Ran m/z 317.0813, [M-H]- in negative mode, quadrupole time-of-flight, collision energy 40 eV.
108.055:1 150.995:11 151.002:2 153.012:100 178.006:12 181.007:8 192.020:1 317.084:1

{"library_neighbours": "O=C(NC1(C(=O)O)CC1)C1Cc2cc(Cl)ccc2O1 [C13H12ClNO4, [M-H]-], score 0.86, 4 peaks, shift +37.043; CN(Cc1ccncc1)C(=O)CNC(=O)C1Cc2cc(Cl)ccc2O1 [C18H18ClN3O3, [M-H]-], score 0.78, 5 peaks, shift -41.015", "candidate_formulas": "C15H15ClN4O2 (+0.7 ppm), C8H17F3N6S2 (-7.1 ppm), C7H20Cl2N8S (-7.2 ppm), C10H21ClFN2O4P (-8.1 ppm); 76 CHNOPSFCl formulas within 10 ppm", "formula": "C15H15ClN4O2", "smiles": "O=C(NCc1nnc2n1CCC2)C1Cc2cc(Cl)ccc2O1"}
